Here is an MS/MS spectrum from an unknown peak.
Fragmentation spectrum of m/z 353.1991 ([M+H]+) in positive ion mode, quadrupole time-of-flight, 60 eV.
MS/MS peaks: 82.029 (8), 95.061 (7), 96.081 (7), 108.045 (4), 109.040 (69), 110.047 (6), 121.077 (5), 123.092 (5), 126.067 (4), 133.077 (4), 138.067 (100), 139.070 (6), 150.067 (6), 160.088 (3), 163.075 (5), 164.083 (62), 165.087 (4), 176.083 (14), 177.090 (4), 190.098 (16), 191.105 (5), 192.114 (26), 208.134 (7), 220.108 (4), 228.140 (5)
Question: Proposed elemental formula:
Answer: C17H25FN4O3
Question: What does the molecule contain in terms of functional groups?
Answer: amide; alcohol; methoxy; aniline nitrogen; piperidine; pyrimidine
Question: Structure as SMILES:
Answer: COc1ccnc(N2CCC(C(=O)N3CCCC(F)(CO)C3)CC2)n1
